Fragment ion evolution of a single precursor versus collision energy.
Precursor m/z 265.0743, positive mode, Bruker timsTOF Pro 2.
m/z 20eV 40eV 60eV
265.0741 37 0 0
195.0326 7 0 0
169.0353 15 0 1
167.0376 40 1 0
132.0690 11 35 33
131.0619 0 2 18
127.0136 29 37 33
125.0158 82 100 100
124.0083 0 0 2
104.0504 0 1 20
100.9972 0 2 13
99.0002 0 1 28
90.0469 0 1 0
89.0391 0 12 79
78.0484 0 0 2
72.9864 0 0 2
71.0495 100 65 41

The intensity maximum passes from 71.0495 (C4H7O+) at low energy to 125.0158 (C7H6Cl+) at high energy.
{"adduct": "[M+H]+", "formula": "C13H13ClN2O2", "smiles": "Clc1ccccc1Cc1noc(C2CCCO2)n1"}
